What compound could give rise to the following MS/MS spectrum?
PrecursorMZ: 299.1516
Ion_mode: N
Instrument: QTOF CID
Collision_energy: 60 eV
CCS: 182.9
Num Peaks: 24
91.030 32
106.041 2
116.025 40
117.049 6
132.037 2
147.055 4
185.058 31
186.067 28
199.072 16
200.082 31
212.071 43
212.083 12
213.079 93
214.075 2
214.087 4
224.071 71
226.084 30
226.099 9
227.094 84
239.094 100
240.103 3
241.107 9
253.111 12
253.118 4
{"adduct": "[M-H]-", "formula": "C16H20N4O2", "smiles": "CCc1cc(=O)[nH]c(-c2ccc(N3CCOCC3C)nc2)n1"}
